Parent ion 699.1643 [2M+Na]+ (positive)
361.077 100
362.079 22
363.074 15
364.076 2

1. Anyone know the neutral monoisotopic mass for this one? 338.0871
2. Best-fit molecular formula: C14H18N4O2S2
3. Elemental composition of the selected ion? C28H36N8NaO4S4+
4. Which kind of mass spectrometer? Bruker timsTOF Pro 2
5. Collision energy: stepped 20/40/60 eV
6. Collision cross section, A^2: 259.3
